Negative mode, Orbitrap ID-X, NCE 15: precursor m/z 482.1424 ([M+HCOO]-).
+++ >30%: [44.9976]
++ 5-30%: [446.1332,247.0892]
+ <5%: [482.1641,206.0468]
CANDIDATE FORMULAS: C20H27N3O4S2 (-0.2 ppm), C17H25F2N3O6S (+2.3 ppm), C17H26Cl2F5N3 (+4.1 ppm), C23H18F3N5O (-4.9 ppm); 101 CHNOPSFCl formulas within 5 ppm
FORMULA: C20H27N3O4S2
SMILES: C1CC(C(=O)N(CC2CCCO2)c2nc3c(C)cccc3s2)CCN1S(C)(=O)=O
